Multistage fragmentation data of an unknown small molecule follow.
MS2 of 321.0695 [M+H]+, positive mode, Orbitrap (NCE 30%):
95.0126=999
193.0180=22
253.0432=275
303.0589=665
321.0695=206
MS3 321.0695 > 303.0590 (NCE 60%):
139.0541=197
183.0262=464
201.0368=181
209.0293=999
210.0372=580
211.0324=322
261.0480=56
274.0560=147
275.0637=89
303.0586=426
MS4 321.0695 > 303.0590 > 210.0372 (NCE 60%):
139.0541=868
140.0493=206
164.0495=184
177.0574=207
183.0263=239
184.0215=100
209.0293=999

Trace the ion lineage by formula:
C18H13N2O2S+ -(H2O)-> C18H11N2OS+ -(C5H3NO)-> C13H8NS+
1. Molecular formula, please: C18H12N2O2S
2. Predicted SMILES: O=C(Nc1ccccc1-c1nc2ccccc2s1)c1ccco1
